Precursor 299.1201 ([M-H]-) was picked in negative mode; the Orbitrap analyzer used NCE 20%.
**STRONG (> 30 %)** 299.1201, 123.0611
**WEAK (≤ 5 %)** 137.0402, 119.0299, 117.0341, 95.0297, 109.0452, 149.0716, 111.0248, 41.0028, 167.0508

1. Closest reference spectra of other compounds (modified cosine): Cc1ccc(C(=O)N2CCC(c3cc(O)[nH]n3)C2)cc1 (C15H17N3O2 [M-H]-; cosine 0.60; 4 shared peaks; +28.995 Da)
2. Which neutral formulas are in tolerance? C17H17FN2O2 (-0.1 ppm), C18H21O2P (-1.8 ppm), C19H21ClO (-2.4 ppm), C12H18ClFN6 (+2.8 ppm); 18 CHNOPSFCl formulas within 5 ppm
3. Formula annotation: C17H17FN2O2
4. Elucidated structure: CC(C(=O)Nc1cnc2c(c1)COCC2)c1cccc(F)c1
